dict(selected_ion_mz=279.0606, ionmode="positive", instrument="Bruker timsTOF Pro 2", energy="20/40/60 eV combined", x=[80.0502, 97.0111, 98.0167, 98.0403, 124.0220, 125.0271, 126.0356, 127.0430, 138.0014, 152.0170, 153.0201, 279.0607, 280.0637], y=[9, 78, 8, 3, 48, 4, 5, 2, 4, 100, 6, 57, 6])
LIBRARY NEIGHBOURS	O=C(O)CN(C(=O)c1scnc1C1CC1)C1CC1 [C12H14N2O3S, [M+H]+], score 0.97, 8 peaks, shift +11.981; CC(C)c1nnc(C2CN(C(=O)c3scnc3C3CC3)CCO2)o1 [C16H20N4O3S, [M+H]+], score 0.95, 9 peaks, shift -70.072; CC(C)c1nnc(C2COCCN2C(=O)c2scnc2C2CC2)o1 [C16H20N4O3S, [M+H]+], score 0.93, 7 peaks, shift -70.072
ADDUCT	[M+H]+
NEUTRAL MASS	278.0525
FORMULA	C13H11FN2O2S
FRAGMENTS	126.0356 C6H5FNO+; 124.0220 C6H6NS+
GROUPS	amide; phenol; benzene ring; thiazole; aryl fluoride
SMILES	c1(O)ccc(NC(=O)c2scnc2C2CC2)c(F)c1
